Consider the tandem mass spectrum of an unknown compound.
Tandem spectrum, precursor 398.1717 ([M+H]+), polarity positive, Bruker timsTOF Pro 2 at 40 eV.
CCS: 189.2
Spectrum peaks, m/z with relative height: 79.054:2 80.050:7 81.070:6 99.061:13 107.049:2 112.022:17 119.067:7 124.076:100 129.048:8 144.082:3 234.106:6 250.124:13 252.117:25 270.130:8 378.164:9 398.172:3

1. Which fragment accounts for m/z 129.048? C5H9N2S+
2. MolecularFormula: C19H25F2N3O2S
3. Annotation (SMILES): Cc1csc(CNC(=O)C2CC3CCC2N3C(=O)C2CCC(F)(F)CC2)n1
